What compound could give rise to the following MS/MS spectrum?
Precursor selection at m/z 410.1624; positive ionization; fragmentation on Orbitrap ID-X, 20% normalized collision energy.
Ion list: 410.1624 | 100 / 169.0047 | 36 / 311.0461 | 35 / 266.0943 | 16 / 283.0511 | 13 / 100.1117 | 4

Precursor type [M+H]+; M(neutral) = 410.1624 - 1.0073 = 409.1551 Da.
formula_candidates=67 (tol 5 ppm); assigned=C23H24ClN3O2; error=-1.4 ppm; rdbe=13
Annotated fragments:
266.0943 C14H17ClNO2+, loss of C9H8N2
169.0047 C8H6ClO2+, loss of C15H19N3
100.1117 C6H14N+, loss of C17H11ClN2O2
Possible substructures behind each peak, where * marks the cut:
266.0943 *CC1CCN(C(=O)c2cc(Cl)ccc2OC)CC1
169.0047 *C(=O)c1cc(Cl)ccc1OC
100.1117 *CC1CCN(*)CC1
Record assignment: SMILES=c1(C(=O)N2CCC(Cn3ccnc3-c3ccccc3)CC2)cc(Cl)ccc1OC; formula=C23H24ClN3O2
